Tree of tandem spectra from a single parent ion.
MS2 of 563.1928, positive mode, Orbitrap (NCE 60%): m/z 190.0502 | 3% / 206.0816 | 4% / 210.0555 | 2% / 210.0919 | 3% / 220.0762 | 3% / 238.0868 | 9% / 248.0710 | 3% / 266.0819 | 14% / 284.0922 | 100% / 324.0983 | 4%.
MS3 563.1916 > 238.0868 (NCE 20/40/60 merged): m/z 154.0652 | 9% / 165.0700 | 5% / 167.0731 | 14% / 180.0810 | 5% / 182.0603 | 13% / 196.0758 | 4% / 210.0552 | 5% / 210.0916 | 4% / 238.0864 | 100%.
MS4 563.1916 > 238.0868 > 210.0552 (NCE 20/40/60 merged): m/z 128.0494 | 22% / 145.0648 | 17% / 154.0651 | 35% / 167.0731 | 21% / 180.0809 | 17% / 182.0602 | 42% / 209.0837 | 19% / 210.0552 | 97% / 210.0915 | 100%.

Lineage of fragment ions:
C32H27N4O6+ -(C17H15N3O4)-> C15H12NO2+ -(C2H4)-> C13H8NO2+
ADDUCT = [M+H]+
FORMULA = C32H26N4O6
SMILES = COc1cc2nccc(Oc3ccc(NC(=O)c4cc5c(n(-c6ccccc6)c4=O)CCCC5=O)nc3)c2cc1OC
